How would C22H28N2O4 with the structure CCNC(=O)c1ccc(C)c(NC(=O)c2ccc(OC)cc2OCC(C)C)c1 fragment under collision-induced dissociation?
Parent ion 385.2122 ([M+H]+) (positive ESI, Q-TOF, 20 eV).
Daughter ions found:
m/z=329.150, I=100 "C18H21N2O4+"
m/z=385.213, I=84 "C22H29N2O4+"
m/z=340.155, I=81 "C20H22NO4+"
m/z=284.092, I=69 "C16H14NO4+"
m/z=207.102, I=45 "C12H15O3+"
m/z=151.039, I=27 "C8H7O3+"
m/z=179.117, I=19 "C10H15N2O+"
m/z=149.060, I=4 "C9H9O2+"
m/z=134.061, I=3 "C8H8NO+"
CCS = 201.3
